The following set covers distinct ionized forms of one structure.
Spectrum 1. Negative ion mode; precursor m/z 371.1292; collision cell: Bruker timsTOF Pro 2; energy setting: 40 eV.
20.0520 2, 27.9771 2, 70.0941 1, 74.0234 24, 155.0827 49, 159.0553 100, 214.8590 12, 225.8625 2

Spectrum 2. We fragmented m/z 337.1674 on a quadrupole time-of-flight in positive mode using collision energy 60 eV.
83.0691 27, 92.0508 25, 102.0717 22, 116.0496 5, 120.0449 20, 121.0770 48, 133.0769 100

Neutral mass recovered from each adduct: 336.1598 from 371.1292 as [M+Cl]-; 336.1601 from 337.1674 as [M+H]+.
So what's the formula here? C16H21FN4O3. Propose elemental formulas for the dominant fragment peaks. from the [M+H]+ precursor, 133.0769 C5H10FN2O+; 120.0449 C7H6NO+; 116.0496 C8H6N+; 102.0717 C5H9FN+. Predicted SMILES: CN1C(=O)COC(C(=O)NCC2CC(F)CN2)C1c1cccnc1.
